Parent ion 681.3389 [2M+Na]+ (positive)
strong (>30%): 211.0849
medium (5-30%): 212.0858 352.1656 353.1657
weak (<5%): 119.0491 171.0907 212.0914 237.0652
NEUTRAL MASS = 329.1739
FORMULA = C18H23N3O3
FRAGMENTS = 211.0849 C11H12N2NaO+
GROUPS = alcohol; urea; benzene ring
SMILES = c1cc(-c2cc(CNC(=O)NC3CCC(O)CC3)on2)ccc1C
INSTRUMENT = Bruker timsTOF Pro 2
COLLISION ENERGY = 60 eV
CCS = 266.2
